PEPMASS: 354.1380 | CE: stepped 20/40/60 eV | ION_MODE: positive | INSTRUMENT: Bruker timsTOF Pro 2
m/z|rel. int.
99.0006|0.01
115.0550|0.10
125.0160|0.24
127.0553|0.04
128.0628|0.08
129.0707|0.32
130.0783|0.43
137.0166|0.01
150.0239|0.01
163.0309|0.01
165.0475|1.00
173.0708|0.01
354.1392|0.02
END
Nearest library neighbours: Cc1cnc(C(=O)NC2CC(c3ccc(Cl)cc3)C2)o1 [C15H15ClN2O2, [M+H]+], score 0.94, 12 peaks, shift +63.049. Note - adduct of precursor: [M+H]+. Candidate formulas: C20H20ClN3O (+3.5 ppm), C10H18ClF2N9O (+4.6 ppm), C20H17F2N3O (-9.2 ppm); 65 CHNOPSFCl formulas within 10 ppm. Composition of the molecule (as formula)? C20H20ClN3O. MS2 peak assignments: 165.0475 C10H10Cl+, 130.0783 C10H10+, 129.0707 C10H9+. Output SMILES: Cc1cccn2c(=O)cc(CNC(c3ccc(Cl)cc3)C3CC3)nc12. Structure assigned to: 2-({[(4-chlorophenyl)(cyclopropyl)methyl]amino}methyl)-9-methyl-4H-pyrido[1,2-a]pyrimidin-4-one.
